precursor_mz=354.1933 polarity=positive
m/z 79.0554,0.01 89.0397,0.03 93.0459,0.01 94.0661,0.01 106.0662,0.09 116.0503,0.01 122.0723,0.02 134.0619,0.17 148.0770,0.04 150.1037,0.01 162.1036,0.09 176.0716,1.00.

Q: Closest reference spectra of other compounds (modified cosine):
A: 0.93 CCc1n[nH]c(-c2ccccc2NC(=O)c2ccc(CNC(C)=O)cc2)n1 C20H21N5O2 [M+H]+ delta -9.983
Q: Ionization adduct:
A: [M+H]+
Q: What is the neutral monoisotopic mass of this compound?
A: 353.1852
Q: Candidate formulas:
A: C16H24FN5O3 (-0.8 ppm), C11H25ClFN9O (+1.6 ppm), C19H23N5O2 (+2.4 ppm), C15H29ClFN3O3 (-6.0 ppm), C13H28ClN5O4 (+8.6 ppm); 33 CHNOPSFCl formulas within 10 ppm
Q: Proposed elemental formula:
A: C19H23N5O2
Q: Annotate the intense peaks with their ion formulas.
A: 176.0716 C10H10NO2+, 162.1036 C9H12N3+, 148.0770 C9H10NO+, 134.0619 C8H8NO+, 106.0662 C7H8N+
Q: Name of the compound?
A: N-[(4,5-dicyclopropyl-4H-1,2,4-triazol-3-yl)methyl]-4-(acetamidomethyl)benzamide
Q: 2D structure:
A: CC(=O)NCc1ccc(C(=O)NCc2nnc(C3CC3)n2C2CC2)cc1
Q: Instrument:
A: Bruker timsTOF Pro 2
Q: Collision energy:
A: 40 eV
Q: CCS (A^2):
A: 197.4
